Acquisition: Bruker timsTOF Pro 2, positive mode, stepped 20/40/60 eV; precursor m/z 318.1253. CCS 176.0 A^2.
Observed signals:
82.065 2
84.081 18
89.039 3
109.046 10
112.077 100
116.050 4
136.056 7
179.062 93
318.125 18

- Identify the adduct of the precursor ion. [M+H]+
- Formula: C16H16FN3O3
- SMILES: CN1C(=O)CCCC1C(=O)Nc1nc(-c2ccccc2F)co1
